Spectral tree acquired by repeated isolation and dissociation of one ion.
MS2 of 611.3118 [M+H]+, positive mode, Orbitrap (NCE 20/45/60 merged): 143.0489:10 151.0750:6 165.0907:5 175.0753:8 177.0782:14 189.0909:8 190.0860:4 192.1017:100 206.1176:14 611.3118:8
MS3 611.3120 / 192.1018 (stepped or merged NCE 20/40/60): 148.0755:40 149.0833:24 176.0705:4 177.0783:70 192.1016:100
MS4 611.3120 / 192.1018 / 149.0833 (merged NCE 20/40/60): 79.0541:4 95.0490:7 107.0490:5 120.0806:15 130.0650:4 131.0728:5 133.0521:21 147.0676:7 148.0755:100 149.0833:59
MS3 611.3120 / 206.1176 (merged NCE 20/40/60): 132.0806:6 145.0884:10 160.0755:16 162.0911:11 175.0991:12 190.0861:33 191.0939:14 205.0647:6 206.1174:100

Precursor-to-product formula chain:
C37H43N2O6+, minus C26H29NO4 gives C11H14NO2+, minus C2H3O gives C9H11NO+
C37H43N2O6+, minus C25H27NO4 gives C12H16NO2+
Formula	C37H42N2O6
Name	Daurisoline
Smiles	COc1cc2c(cc1O)C(Cc1ccc(O)c(Oc3ccc(CC4c5cc(OC)c(OC)cc5CCN4C)cc3)c1)N(C)CC2
Reported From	Menispermum dauricum, Huberantha nitidissima
